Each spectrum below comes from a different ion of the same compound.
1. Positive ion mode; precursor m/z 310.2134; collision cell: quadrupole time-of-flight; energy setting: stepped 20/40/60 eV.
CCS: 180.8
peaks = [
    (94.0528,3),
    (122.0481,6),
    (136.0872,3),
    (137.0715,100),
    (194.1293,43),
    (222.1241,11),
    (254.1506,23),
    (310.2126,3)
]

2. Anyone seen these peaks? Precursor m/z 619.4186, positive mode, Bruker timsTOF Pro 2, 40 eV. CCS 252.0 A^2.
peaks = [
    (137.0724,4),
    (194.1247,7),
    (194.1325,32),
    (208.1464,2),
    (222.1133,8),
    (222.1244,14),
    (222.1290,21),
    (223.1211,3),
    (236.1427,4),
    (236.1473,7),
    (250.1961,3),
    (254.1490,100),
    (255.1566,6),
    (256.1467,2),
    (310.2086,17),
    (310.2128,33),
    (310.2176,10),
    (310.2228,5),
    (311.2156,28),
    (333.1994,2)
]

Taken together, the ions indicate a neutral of 309.2061 from 310.2134 as [M+H]+; 309.2057 from 619.4186 as [2M+H]+.
{"formula": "C16H27N3O3", "fragments": "from the [2M+H]+ precursor, 310.2128 C16H28N3O3+; 254.1490 C12H20N3O3+; 222.1244 C11H16N3O2+; 137.0724 C7H9N2O+", "smiles": "COC(=O)C(C)(C)NC(=O)c1cc(C(C)C)n(C(C)(C)C)n1"}
